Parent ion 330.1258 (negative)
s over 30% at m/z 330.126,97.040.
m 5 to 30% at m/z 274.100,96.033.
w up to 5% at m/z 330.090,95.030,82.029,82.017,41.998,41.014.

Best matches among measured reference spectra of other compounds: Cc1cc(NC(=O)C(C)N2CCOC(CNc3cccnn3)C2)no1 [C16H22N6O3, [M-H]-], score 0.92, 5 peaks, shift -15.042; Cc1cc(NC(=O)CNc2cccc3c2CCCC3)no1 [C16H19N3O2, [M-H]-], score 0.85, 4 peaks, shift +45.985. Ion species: [M-H]-. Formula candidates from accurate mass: C17H18FN3O3 (-0.4 ppm), C13H22F4NO2P (+2.0 ppm), C12H19ClFN7O (+2.2 ppm), C12H21F4N3OS (-3.2 ppm); 29 CHNOPSFCl formulas within 5 ppm. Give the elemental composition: C17H18FN3O3. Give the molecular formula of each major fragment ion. 274.100 C14H13FN3O2-; 97.040 C4H5N2O-; 96.033 C4H4N2O-; 41.998 CNO-. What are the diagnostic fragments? 41.998 = cyanate. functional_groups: amide; benzene ring; piperidine; aryl fluoride. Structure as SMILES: o1nc(NC(=O)C2CCN(C(=O)c3ccccc3F)CC2)cc1C. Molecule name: 1-(2-fluorobenzoyl)-N-(5-methyl-1,2-oxazol-3-yl)piperidine-4-carboxamide. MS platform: Orbitrap ID-X, MSn scans merged into one pseudo-MS2. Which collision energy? NCE 20/30/40/60 merged.
